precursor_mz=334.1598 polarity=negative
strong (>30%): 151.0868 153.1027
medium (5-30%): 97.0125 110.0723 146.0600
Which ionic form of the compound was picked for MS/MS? [M-H]-
Formulas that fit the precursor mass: C17H25N3O2S (+1.0 ppm), C22H22FNO (-4.4 ppm), C14H29N3O2S2 (-9.1 ppm); 36 CHNOPSFCl formulas within 10 ppm
Deduce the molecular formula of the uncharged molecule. C17H25N3O2S
Determine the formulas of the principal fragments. 153.1027 C8H13N2O-; 151.0868 C8H11N2O-; 110.0723 C5H8N3-; 97.0125 C5H5S-
Proposed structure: CCC(NC(=O)N1CCCC2C(=O)N(C)CC21)c1csc(C)c1
MS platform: Bruker timsTOF Pro 2
Energy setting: 40 eV
CCS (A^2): 185.7
